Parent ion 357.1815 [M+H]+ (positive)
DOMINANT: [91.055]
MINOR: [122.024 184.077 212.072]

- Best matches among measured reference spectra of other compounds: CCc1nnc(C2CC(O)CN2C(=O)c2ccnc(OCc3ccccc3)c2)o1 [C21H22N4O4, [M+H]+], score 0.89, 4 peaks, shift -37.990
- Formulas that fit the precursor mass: C20H24N2O4 (+1.7 ppm), C23H23F3 (-2.7 ppm), C10H22F6N6O (-4.8 ppm), C10H23ClF2N10 (-6.0 ppm), C14H29ClN2O6 (+7.9 ppm); 61 CHNOPSFCl formulas within 10 ppm
- Elemental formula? C20H24N2O4
- Which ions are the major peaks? 91.055 C7H7+
- From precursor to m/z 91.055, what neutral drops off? C13H18N2O4
- Telltale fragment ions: 91.055 = benzyl/tropylium
- Anyone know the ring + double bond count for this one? 10
- Enter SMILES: O=C(NCC1(CCO)CCOC1)c1ccnc(OCc2ccccc2)c1
- Library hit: 2-(benzyloxy)-N-{[3-(2-hydroxyethyl)oxolan-3-yl]methyl}pyridine-4-carboxamide
- MS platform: Bruker timsTOF Pro 2
- Energy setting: 40 eV
- CCS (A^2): 189.7
